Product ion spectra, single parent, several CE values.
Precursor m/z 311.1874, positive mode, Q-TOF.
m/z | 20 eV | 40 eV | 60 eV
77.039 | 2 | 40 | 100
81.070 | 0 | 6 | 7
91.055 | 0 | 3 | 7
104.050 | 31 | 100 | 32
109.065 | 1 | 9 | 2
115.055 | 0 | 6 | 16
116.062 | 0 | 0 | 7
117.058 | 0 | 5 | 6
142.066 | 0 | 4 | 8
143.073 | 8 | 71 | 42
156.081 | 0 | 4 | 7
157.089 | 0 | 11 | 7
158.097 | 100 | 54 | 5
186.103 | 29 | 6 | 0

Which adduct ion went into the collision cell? [M+H]+. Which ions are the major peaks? 186.103 C11H12N3+; 104.050 C7H6N+; 77.039 C6H5+. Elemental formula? C18H22N4O. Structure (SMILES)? C(=O)(NC(C)(C)c1cn(-c2ccccc2)nn1)C1C2CCCC21.
